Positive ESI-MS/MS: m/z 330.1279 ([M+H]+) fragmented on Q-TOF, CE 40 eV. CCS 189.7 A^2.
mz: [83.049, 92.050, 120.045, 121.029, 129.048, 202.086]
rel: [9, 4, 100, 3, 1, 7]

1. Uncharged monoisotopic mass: 329.1198
2. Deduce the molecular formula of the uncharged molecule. C17H19N3O2S
3. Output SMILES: Cc1nc(NC(=O)c2ccc(NC(=O)C3CC3C)cc2)sc1C
